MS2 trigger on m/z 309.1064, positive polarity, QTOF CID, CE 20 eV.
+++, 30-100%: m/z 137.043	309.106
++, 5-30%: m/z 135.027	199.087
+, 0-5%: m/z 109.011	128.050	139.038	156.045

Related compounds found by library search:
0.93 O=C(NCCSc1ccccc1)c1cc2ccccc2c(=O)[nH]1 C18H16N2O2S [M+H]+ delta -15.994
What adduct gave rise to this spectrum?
[M+H]+
Formula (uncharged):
C18H16N2OS
Composition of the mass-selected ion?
C18H17N2OS+
Groups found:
amide, thioether, benzene ring, pyridine
Output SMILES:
O=C(NCCSc1ccccc1)c1ccc2ccccc2n1
Q: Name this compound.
N-[2-(Phenylsulfanyl)ethyl]-2-quinolinecarboxamide
